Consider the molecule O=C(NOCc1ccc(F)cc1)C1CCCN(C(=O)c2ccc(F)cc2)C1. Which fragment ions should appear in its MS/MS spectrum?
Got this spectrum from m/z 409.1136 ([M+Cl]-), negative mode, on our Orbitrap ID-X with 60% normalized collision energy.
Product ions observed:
abundant, 30-100% at m/z 95.030 [C6H4F-].
less abundant, 5-30% at m/z 41.998 [CNO-], 138.036 [C7H5FNO-], 123.025 [C7H4FO-], 125.040 [C7H6FO-], 93.034 [C6H5O-], 139.020.
low abundance, 0-5% at m/z 164.051, 108.045 [C6H6NO-], 155.017.
